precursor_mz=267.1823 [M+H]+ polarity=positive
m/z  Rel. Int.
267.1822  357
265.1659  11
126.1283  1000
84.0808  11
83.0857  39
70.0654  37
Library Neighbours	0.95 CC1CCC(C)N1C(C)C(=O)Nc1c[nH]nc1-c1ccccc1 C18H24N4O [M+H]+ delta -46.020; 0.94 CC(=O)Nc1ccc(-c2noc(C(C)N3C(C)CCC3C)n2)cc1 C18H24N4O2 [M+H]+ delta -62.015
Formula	C13H22N4O2
Fragments	126.1283 C8H16N+; 83.0857 C6H11+; 70.0654 C4H8N+
Diagnostic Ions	70.0654 = pyrrolinium (proline/pyrrolidine immonium)
Smiles	Cc1nc(CNC(=O)C(C)N2C(C)CCC2C)no1
Instrument	Bruker timsTOF Pro 2
Collision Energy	20/40/60 eV combined
Ccs	163.4
